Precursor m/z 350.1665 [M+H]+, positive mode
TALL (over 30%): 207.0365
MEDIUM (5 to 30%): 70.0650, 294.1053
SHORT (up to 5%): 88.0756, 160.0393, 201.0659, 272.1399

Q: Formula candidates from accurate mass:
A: C21H20FN3O (+0.5 ppm), C10H25F2N5O4S (-0.9 ppm), C18H21F2N3O2 (-2.7 ppm); 27 CHNOPSFCl formulas within 5 ppm
Q: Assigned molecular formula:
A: C18H21F2N3O2
Q: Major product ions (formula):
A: 294.1053 C14H14F2N3O2+; 207.0365 C10H5F2N2O+; 201.0659 C11H9N2O2+; 88.0756 C4H10NO+; 70.0650 C4H8N+
Q: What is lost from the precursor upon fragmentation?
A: C4H8 (butene) to 294.1053
Q: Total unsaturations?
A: 9
Q: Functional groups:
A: amide; alcohol; benzene ring; pyrazole; aryl fluoride
Q: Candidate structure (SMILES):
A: C1N(C(=O)c2cn(C(C)(C)C)nc2-c2ccc(F)cc2F)CC1(C)O
Q: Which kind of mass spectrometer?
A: Orbitrap ID-X
Q: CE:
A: 45% (normalized)
